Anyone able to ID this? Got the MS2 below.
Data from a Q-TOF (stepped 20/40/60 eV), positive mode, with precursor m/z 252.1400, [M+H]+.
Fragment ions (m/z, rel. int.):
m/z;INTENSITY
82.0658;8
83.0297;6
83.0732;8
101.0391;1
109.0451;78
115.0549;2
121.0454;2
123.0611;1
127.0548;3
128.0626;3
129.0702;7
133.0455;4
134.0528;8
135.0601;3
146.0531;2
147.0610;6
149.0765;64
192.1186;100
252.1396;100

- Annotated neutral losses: C2H4O2 (acetic acid) to 192.1186
- what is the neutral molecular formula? C14H18FNO2
- Proposed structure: c1cc(CC2CCN(CCC(=O)O)C2)ccc1F
